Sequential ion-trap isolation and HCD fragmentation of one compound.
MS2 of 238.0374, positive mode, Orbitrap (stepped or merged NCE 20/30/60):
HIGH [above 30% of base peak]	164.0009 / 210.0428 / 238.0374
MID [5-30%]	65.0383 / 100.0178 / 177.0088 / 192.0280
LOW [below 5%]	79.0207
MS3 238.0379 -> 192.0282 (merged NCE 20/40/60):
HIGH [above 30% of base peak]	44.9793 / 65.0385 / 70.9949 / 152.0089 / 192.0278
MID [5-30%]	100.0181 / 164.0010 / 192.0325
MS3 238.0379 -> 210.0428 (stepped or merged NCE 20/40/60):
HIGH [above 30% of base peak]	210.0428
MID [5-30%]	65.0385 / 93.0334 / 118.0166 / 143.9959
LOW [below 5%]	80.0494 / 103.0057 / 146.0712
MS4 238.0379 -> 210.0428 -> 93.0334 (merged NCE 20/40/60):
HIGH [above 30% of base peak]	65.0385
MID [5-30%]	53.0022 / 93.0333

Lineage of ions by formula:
C10H9ClN3O2+ -(CO)-> C9H9ClN3O+
{"adduct": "[M+H]+", "formula": "C10H8ClN3O2", "smiles": "O=C(O)c1cc(C2CC2)nc2c(Cl)cnn12"}
